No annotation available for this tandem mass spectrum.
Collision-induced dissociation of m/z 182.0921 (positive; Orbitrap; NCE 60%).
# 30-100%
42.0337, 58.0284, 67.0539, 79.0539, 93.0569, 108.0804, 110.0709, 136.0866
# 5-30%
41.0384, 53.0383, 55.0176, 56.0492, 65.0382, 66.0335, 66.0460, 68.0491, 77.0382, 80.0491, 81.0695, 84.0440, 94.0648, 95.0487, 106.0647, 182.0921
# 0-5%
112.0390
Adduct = [M+H]+
Formula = C8H11N3O2
Groups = carboxylic acid
Smiles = Cn1nnc2c1CC(C(=O)O)CC2
